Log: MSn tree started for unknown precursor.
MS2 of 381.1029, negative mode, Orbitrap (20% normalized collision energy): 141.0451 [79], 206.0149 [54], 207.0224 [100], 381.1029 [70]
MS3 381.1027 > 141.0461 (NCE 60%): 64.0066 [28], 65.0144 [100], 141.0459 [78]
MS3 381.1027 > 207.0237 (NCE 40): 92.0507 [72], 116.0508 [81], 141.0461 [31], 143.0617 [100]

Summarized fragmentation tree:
C19H17N4O3S- -(C10H12N2O3S)-> C9H5N2-
C19H17N4O3S- -(C10H10N2O)-> C9H7N2O2S-
Q: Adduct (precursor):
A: [M-H]-
Q: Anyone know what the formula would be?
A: C19H18N4O3S
Q: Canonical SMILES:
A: NC(=O)C1CCN(S(=O)(=O)c2cnn(-c3ccccc3)c2)c2ccccc21
